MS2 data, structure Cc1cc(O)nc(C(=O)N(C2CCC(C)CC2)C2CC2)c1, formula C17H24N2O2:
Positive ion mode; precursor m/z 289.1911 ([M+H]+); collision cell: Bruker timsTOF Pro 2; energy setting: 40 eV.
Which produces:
80.049 (75, C5H6N+), 108.045 (999, C6H6NO+), 135.056 (30, C7H7N2O+), 136.040 (163, C7H6NO2+), 148.077 (31), 175.087 (39, C10H11N2O+), 176.071 (73, C10H10NO2+)
